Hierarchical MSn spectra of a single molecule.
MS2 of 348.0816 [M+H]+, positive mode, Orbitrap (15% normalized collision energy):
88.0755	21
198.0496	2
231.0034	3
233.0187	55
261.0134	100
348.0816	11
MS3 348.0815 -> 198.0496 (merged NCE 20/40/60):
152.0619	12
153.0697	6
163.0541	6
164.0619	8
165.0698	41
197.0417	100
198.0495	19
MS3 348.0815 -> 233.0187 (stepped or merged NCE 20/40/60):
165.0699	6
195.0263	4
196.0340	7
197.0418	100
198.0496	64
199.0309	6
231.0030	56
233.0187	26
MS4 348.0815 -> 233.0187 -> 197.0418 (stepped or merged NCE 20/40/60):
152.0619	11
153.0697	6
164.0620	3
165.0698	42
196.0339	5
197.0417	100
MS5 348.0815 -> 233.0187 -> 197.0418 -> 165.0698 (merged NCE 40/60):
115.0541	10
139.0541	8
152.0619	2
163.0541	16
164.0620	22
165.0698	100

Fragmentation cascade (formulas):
C18H19ClNO2S+ -(C5H9ClNO2)-> C13H10S+
C18H19ClNO2S+ -(C5H9NO2)-> C13H10ClS+ -(ClH)-> C13H9S+ -(S)-> C13H9+
Formula: C18H18ClNO2S
Smiles: O=C(Cc1cc(Cl)ccc1Sc1ccccc1)N1CCOCC1
